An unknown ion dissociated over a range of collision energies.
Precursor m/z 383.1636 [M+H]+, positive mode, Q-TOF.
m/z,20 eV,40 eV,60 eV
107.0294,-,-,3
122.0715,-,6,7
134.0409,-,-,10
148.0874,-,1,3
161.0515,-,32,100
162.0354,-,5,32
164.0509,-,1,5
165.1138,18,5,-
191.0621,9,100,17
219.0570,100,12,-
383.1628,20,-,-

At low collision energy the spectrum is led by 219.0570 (C11H8FN2O2+); at high energy, 161.0515 (C9H6FN2+) takes over.
{"fragments": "219.0570 C11H8FN2O2+; 191.0621 C10H8FN2O+; 165.1138 C8H13N4+; 162.0354 C9H5FNO+; 161.0515 C9H6FN2+", "formula": "C19H19FN6O2", "smiles": "Cc1cc2c(=O)n(CC(=O)N3CCN(c4ncccn4)CC3)cnc2cc1F"}
